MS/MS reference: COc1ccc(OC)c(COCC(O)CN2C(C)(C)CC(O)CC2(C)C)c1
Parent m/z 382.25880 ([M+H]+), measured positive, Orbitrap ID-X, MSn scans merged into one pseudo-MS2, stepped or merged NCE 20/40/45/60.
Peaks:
51.02292 <7%>, 52.03074 <9%>, 63.02287 <6%>, 65.03851 <46%>, 77.03850 <11%>, 78.04633 <40%>, 79.05415 <6%>, 91.05415 <100%>, 95.04909 <6%>, 108.05691 <8%>, 121.06475 <65%>, 123.08040 <16%>, 124.05183 <7%>, 139.07533 <16%>, 151.07539 <18%>, 382.25856 <5%>
